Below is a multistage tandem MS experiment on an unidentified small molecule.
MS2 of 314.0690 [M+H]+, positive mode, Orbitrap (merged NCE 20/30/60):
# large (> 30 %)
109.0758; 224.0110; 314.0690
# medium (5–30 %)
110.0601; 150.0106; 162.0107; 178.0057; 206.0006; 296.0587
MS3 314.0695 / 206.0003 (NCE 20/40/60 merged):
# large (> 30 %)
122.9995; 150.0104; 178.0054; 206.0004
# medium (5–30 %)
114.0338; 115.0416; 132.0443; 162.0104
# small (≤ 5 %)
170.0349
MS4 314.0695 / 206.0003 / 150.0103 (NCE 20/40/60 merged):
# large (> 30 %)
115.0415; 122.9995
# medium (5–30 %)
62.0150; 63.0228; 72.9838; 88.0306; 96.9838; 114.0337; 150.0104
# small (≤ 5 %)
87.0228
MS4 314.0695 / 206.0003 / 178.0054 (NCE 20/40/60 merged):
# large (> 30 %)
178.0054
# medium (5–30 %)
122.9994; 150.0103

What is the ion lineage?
C16H13ClN3O2+, minus C6H8N2 gives C10H5ClNO2+, minus C2O2 gives C8H5ClN+
C16H13ClN3O2+, minus C6H8N2 gives C10H5ClNO2+, minus CO gives C9H5ClNO+
Formula: C16H12ClN3O2
Smiles: Cc1cccnc1NC(=O)c1c[nH]c2c(Cl)cccc2c1=O
